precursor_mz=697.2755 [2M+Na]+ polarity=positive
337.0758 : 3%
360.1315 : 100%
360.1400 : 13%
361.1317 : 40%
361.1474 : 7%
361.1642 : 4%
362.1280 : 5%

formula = C19H19N3O3
fragments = 360.1315 C19H19N3NaO3+
rdbe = 12
instrument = Bruker timsTOF Pro 2
collision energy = 40 eV
ccs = 251.1
